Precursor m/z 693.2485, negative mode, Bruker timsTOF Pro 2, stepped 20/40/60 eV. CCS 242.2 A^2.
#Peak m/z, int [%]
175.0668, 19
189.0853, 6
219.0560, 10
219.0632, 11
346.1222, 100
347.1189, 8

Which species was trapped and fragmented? [2M-H]-. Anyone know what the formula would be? C17H18FN3O4. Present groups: carboxylic acid; amide; benzene ring; morpholine; aryl fluoride. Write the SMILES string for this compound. Cc1nc2cc(F)cc(C(=O)N3CCOC(CC(=O)O)C3)c2nc1C.
